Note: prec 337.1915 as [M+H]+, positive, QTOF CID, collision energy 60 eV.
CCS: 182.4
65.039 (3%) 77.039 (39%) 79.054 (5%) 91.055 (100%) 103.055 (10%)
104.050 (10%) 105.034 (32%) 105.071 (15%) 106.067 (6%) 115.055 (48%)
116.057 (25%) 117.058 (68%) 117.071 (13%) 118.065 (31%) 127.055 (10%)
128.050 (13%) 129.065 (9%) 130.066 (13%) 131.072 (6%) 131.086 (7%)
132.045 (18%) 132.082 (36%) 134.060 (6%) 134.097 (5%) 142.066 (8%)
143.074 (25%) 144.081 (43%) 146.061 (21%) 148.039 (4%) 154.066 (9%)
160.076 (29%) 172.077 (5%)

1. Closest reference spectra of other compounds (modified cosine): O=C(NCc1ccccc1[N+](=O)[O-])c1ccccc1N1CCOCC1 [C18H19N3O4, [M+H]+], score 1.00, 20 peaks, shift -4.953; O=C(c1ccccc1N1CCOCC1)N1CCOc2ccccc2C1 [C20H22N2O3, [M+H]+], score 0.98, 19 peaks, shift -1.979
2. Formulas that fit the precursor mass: C21H24N2O2 (+1.3 ppm), C20H29ClO2 (-4.1 ppm), C13H29ClN6S (-6.2 ppm), C19H23F3N2 (+8.6 ppm); 32 CHNOPSFCl formulas within 10 ppm
3. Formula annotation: C21H24N2O2
4. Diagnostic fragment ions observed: 105.034 = benzoyl, 91.055 = benzyl/tropylium, 77.039 = phenyl
5. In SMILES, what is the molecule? O=C(NCC1CC1c1ccccc1)c1ccccc1N1CCOCC1
